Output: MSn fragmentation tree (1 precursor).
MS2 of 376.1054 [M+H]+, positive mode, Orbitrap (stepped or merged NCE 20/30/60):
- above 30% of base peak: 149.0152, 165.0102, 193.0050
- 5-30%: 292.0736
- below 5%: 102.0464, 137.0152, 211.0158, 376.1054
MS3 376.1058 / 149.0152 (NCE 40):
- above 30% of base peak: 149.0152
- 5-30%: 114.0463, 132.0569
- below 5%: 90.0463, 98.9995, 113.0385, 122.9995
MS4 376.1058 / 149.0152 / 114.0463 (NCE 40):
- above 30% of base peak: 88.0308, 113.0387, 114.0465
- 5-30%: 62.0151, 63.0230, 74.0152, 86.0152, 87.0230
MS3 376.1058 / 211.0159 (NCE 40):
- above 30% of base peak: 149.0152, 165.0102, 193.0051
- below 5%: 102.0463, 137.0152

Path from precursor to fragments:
C18H19ClN3O4+, minus C9H13N3O4 gives C9H6Cl+, minus Cl gives C9H6+
Formula	C18H18ClN3O4
Smiles	COC1CC(c2nnc(C)o2)N(C(=O)C2=Cc3cc(Cl)ccc3OC2)C1
Name	2-[(2R,4R)-1-(6-chloro-2H-chromene-3-carbonyl)-4-methoxypyrrolidin-2-yl]-5-methyl-1,3,4-oxadiazole
